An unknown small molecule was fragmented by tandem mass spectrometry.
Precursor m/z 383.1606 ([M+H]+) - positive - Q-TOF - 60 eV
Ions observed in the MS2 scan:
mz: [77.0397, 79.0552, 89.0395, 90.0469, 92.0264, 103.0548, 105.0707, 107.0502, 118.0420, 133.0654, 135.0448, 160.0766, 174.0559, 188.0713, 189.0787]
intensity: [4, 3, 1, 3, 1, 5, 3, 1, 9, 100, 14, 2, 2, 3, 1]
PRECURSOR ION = C21H23N2O5+
FORMULA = C21H22N2O5
RDBE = 12
GROUPS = amide; alcohol; methoxy; benzene ring
SMILES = COc1ccc(-c2cnc(COc3cccc(C(=O)NCC(C)O)c3)o2)cc1
